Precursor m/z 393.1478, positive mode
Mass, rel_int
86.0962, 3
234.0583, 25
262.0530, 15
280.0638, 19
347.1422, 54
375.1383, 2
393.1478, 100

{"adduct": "[M+H]+", "formula": "C19H24N2O5S", "fragments": "347.1422 C18H23N2O3S+; 262.0530 C13H12NO3S+; 234.0583 C12H12NO2S+; 86.0962 C5H12N+", "diagnostic_ions": "86.0962 = leucine/isoleucine immonium", "smiles": "COc1cccc(-c2nc(CC(=O)NC(CC(C)C)C(=O)O)cs2)c1OC", "instrument": "Orbitrap ID-X", "collision_energy": "NCE 20"}
